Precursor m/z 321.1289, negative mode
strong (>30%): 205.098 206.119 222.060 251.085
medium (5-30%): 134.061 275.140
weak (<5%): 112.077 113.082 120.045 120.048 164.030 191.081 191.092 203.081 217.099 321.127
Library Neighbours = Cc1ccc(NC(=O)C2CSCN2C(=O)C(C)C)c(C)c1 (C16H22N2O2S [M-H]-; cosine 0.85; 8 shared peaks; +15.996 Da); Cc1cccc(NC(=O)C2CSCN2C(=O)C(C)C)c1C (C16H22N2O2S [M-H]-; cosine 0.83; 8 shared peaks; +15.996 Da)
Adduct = [M-H]-
Neutral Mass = 322.1351
Formula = C16H22N2O3S
Fragments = 251.085 C12H15N2O2S-, 222.060 C11H12NO2S-, 205.098 C11H13N2O2-
Smiles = C(=O)(NCc1cccc(OC)c1)C1CSCN1C(=O)CCC
Name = 3-butanoyl-N-[(3-methoxyphenyl)methyl]-1,3-thiazolidine-4-carboxamide
Instrument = Bruker timsTOF Pro 2
Collision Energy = 20/40/60 eV combined
Ccs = 176.3
